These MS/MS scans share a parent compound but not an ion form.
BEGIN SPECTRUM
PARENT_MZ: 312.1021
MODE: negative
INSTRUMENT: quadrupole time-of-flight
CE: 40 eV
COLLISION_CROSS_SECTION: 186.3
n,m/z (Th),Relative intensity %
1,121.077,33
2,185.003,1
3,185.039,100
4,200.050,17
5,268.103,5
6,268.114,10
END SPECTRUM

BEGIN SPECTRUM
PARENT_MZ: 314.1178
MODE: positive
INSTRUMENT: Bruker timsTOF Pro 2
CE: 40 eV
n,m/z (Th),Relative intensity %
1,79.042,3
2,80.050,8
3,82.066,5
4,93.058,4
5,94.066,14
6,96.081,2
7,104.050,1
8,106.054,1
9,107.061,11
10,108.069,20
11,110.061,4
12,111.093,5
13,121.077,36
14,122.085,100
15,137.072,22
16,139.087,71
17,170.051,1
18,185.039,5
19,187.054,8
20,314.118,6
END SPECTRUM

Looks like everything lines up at 313.1094 from 312.1021 as [M-H]-, 313.1105 from 314.1178 as [M+H]+ neutral.
FORMULA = C13H19N3O4S
FRAGMENTS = from the [M-H]- precursor, 268.114 C12H18N3O2S-, 200.050 C7H10N3O2S-, 185.039 C7H9N2O2S-, 121.077 C7H9N2-
SMILES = CC1CN(S(=O)(=O)c2ccc(N(C)C)nc2)CC1C(=O)O
NAME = rac-(3R,4R)-1-{[6-(dimethylamino)pyridin-3-yl]sulfonyl}-4-methylpyrrolidine-3-carboxylic acid
